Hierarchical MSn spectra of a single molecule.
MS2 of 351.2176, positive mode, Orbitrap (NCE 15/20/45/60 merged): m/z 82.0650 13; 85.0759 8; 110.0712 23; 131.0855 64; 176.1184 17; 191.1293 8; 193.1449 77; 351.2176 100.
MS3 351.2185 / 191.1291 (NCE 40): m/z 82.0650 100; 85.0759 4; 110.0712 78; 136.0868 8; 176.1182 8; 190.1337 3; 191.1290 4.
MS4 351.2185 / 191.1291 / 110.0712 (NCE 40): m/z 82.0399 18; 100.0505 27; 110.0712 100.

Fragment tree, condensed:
C21H27N4O+, minus C11H12O gives C10H15N4+, minus C5H7N gives C5H8N3+
Q: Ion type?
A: [M+H]+
Q: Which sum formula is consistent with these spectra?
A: C21H26N4O
Q: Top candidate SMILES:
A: O=C(Cc1ccc2c(c1)CCC2)N1CCC(c2nnc3n2CCC3)CC1
